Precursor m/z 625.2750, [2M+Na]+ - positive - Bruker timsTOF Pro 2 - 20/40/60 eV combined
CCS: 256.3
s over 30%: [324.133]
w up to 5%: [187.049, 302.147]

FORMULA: C16H19N3O3
RDBE: 9
GROUPS: carboxylic acid; amide; pyrimidine
SMILES: C(=O)(O)C1C2CCC(C2)C1NC(=O)c1ccnc(C2CC2)n1
NAME: rac-(1R,2S,3R,4S)-3-(2-cyclopropylpyrimidine-4-amido)bicyclo[2.2.1]heptane-2-carboxylic acid
